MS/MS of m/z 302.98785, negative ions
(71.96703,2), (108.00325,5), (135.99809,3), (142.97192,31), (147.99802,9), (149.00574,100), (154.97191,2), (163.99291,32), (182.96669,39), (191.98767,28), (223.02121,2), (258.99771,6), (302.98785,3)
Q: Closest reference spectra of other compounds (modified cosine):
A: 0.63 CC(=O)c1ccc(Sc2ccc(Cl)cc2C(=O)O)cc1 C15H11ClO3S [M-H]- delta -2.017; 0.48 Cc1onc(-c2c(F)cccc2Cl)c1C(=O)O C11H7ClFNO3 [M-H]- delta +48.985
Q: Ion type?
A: [M-H]-
Q: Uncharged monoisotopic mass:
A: 303.9961
Q: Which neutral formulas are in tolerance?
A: C7H4F4N2O7 (-1.1 ppm), C15H9ClO3S (-3.2 ppm), C14H6F2N2S2 (+3.6 ppm), C13H3ClF2N4O (-4.0 ppm), C8H8N4O5S2 (+5.0 ppm); 37 CHNOPSFCl formulas within 5 ppm
Q: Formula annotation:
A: C15H9ClO3S
Q: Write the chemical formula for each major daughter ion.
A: 163.99291 C8H4O2S-, 149.00574 C8H5OS-, 142.97192 C6H4ClS-
Q: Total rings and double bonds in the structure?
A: 11
Q: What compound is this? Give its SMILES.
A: O=c1oc2ccccc2c(O)c1Sc1ccc(Cl)cc1
Q: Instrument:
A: Orbitrap ID-X
Q: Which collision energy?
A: 60% (normalized)
